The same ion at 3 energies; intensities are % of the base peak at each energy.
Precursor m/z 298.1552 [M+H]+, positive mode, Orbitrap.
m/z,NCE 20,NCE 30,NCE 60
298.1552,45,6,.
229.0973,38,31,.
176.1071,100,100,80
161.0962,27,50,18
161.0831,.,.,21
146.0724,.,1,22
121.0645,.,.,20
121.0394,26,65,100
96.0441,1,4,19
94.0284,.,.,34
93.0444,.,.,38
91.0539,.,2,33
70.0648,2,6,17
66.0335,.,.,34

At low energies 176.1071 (C11H14NO+) dominates the spectrum; 121.0394 (C6H5N2O+) does so at high energies.
Question: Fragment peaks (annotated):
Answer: 176.1071 C11H14NO+, 161.0962 C11H13O+, 161.0831 C10H11NO+, 121.0645 C8H9O+, 121.0394 C6H5N2O+, 96.0441 C5H6NO+, 94.0284 C5H4NO+, 93.0444 C5H5N2+
Question: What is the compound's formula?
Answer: C17H19N3O2
Question: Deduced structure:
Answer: COc1ccc(C2CCCN2C(=O)c2cncnc2C)cc1
